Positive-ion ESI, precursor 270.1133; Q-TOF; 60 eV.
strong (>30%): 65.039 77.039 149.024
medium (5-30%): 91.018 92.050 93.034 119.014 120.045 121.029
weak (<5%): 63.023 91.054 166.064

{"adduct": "[M+H]+", "formula": "C16H15NO3", "groups": "amide; benzene ring", "smiles": "CCN(C(=O)c1cccc2c1OCO2)c1ccccc1"}
